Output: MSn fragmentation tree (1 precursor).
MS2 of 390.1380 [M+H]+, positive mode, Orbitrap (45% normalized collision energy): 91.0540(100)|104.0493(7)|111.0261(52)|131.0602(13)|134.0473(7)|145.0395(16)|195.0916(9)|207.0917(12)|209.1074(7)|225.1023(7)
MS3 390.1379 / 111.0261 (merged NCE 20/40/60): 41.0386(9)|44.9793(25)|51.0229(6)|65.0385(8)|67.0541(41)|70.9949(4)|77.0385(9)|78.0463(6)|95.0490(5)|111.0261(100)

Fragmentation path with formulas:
C21H20N5OS+, minus C15H13N5O gives C6H7S+
{"formula": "C21H19N5OS", "smiles": "O=C(NCCc1cccs1)c1nnn(Cc2ccccc2)c1-c1ccncc1"}
